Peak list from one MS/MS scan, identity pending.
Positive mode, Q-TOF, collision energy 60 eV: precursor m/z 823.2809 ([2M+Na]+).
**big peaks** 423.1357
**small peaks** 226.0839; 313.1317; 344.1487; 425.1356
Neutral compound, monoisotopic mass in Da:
400.1457
Deduce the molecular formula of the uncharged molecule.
C21H24N2O4S
Tentative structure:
COc1ccccc1C1(C(=O)N2CCN(S(C)(=O)=O)c3ccccc3C2)CC1
Compound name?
1-methanesulfonyl-4-[1-(2-methoxyphenyl)cyclopropanecarbonyl]-2,3,4,5-tetrahydro-1H-1,4-benzodiazepine
